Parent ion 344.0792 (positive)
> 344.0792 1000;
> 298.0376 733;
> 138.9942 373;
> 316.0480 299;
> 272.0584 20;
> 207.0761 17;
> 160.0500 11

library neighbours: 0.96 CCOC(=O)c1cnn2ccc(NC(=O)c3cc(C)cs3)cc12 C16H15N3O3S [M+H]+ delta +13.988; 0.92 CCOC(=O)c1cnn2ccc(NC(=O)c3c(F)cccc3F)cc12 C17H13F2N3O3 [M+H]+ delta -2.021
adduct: [M+H]+
neutral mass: 343.0724
candidate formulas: C13H18ClF3NO2P (+1.0 ppm), C17H14ClN3O3 (-1.3 ppm), C14H17NO7S (-1.9 ppm); 42 CHNOPSFCl formulas within 5 ppm
formula: C17H14ClN3O3
fragments: 316.0480 C15H11ClN3O3+, 298.0376 C15H9ClN3O2+, 138.9942 C7H4ClO+
neutral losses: C2H4 (ethylene) to 316.0480, C2H6O (ethanol) to 298.0376
smiles: CCOC(=O)c1cnn2ccc(NC(=O)c3ccccc3Cl)cc12
instrument: Orbitrap ID-X
collision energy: NCE 20%
